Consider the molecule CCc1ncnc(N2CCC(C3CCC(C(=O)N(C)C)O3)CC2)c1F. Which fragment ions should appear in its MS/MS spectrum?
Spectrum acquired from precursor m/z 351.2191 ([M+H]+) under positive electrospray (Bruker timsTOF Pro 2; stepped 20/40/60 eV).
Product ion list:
mz,intensity
351.2199,100
278.1670,21
168.0938,6
154.0785,56
142.0789,6
72.0447,5
CCS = 177.3
